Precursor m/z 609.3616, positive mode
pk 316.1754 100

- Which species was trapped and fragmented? [2M+Na]+
- Anyone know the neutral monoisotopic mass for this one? 293.1852
- Which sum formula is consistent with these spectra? C14H23N5O2
- What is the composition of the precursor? C28H46N10NaO4+
- Identify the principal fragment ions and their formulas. 316.1754 C14H23N5NaO2+
- Instrument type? Bruker timsTOF Pro 2
- CE: 20/40/60 eV combined
- CCS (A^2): 248.8
